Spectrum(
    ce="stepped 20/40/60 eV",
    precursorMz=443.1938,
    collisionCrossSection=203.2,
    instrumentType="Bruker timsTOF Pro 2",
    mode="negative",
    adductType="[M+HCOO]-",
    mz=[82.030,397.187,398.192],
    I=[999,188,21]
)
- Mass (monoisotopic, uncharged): 398.1954
- Which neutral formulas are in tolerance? C21H26N4O4 (+0.5 ppm), C19H34ClF2O2P (+0.7 ppm), C14H31N4O7P (+6.4 ppm), C24H28ClFN2 (+7.8 ppm); 88 CHNOPSFCl formulas within 10 ppm
- Which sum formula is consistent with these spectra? C21H26N4O4
- Precursor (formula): C22H27N4O6-
- Major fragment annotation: 397.187 C21H25N4O4-, 82.030 C4H4NO-
- Structural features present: amide; benzene ring; piperidine
- Proposed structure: n1oc(C)cc1C(=O)NC1CCN(C(=O)CC(C)NC(=O)c2ccccc2)CC1
- Known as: 5-methyl-N-{1-[3-(phenylformamido)butanoyl]piperidin-4-yl}-1,2-oxazole-3-carboxamide
